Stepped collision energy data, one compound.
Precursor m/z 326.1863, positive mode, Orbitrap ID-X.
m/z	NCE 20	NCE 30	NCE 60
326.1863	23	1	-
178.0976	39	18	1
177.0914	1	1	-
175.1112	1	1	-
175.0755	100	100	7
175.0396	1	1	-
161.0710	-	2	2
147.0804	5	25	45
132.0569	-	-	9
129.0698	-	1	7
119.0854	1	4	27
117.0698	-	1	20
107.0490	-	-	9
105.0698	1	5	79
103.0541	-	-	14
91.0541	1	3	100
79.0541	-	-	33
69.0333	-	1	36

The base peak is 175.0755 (C11H11O2+) when the collision energy is low and 91.0541 (C7H7+) when it is high.
adduct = [M+H]+
fragments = 178.0976 C9H12N3O+; 175.0755 C11H11O2+; 147.0804 C10H11O+; 119.0854 C9H11+; 117.0698 C9H9+; 105.0698 C8H9+; 103.0541 C8H7+; 91.0541 C7H7+
formula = C19H23N3O2
smiles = O=C(c1cc(C2CC2)oc1C1CC1)N1CCCC(c2ccn[nH]2)C1
